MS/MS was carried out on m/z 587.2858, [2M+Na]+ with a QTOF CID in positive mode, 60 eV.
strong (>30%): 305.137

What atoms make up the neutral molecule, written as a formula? C16H18N4O
What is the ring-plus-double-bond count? 10
